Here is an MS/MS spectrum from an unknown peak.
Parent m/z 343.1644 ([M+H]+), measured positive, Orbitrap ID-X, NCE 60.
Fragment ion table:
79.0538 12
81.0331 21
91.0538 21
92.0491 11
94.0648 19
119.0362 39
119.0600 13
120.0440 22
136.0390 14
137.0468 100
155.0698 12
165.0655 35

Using [M+H]+, the arithmetic 343.1644 - 1.0073 gives 342.1571 Da for M.
Entry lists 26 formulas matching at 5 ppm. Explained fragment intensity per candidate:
C14H23ClN6O2 +0.1 ppm, 96%
C13H23N6O3P +0.6 ppm, 100%
C12H19FN8O3 +2.1 ppm, 100%
C19H22N2O4 -2.4 ppm, 100%
Result: C19H22N2O4 (-2.4 ppm, RDBE 10). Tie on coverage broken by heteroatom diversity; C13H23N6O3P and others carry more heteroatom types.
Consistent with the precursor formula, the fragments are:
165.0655 C8H9N2O2+, loss of C11H14O2
137.0468 C7H7NO2+, loss of C12H16NO2
120.0440 C7H6NO+, loss of C12H17NO3
119.0362 C7H5NO+, loss of C12H18NO3
91.0538 C7H7+, loss of C12H16N2O4; benzyl/tropylium
Assign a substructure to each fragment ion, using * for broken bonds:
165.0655 *C=NNc1ccccc1C(=O)O
137.0468 *Nc1ccccc1C(=O)O
120.0440 *Nc1ccccc1C(*)=O
119.0362 *Nc1ccccc1C(*)=O
Correct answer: OC(=O)c1ccccc1NN=Cc1ccc(OC(C)C)c(OCC)c1 with formula C19H22N2O4
